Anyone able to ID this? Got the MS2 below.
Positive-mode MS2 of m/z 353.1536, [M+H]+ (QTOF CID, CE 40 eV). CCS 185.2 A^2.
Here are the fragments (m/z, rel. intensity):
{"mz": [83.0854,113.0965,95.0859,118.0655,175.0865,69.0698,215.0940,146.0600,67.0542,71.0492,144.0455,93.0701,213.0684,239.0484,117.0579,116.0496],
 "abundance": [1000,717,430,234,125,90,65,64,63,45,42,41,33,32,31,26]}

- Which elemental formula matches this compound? C17H24N2O4S
- Output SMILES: CNS(=O)(=O)c1ccc2c(c1)N(C(=O)C1OCCC1C(C)C)CC2
